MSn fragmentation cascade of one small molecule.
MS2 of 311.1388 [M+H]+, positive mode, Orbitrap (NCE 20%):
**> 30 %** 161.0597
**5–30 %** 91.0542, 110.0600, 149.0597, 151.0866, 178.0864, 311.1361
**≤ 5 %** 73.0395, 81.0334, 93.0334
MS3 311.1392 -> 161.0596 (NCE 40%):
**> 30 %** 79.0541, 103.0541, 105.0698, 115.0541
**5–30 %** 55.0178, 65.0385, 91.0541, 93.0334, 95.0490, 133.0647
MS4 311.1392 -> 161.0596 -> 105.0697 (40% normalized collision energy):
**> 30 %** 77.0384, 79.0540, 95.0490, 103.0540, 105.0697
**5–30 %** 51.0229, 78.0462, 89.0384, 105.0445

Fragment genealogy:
C18H19N2O3+ -(C8H10N2O)-> C10H9O2+ -(C2O2)-> C8H9+
Q: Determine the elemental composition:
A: C18H18N2O3
Q: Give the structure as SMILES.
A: o1cccc1C(CNC(=O)NCc1ccccc1)c1ccco1
